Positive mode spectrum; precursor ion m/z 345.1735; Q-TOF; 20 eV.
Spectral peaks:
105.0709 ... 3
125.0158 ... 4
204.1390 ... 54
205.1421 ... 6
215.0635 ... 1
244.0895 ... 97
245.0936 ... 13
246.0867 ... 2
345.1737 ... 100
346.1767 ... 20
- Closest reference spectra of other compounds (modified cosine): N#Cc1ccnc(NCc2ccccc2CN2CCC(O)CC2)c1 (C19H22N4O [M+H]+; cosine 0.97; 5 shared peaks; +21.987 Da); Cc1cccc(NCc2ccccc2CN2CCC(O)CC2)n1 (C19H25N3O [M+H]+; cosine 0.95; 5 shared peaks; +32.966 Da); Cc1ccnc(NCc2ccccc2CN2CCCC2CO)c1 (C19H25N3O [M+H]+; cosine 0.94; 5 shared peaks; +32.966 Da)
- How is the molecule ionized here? [M+H]+
- Formula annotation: C20H25ClN2O
- Fingerprint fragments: 125.0158 = chlorobenzyl
- Structure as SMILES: C(c1ccc(CNCc2ccccc2Cl)cc1)N1CCC(O)CC1
- Proper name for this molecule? 1-{[4-({[(2-chlorophenyl)methyl]amino}methyl)phenyl]methyl}piperidin-4-ol
